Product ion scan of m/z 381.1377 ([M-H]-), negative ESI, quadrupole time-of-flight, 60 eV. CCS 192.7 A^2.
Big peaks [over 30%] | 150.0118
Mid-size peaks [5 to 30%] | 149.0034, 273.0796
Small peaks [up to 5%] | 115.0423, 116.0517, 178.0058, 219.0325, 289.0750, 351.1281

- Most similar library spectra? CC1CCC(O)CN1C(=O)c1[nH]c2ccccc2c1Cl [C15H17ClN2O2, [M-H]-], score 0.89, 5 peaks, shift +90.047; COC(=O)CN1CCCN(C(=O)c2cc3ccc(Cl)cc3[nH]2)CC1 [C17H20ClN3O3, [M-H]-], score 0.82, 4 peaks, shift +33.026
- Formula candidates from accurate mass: C22H23ClN2O2 (+0.4 ppm), C10H20F2N10O2S (-2.5 ppm), C20H28ClO3P (-3.9 ppm), C19H23FO7 (+5.7 ppm), C18H19ClN8 (+7.5 ppm); 114 CHNOPSFCl formulas within 10 ppm
- MolecularFormula: C22H23ClN2O2
- Fragment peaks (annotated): 273.0796 C15H14ClN2O-; 150.0118 C8H5ClN-; 149.0034 C8H4ClN-
- Rings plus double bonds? 12
- Structure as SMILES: O=C(c1[nH]c2ccccc2c1Cl)N1CCCC(CO)(Cc2ccccc2)C1
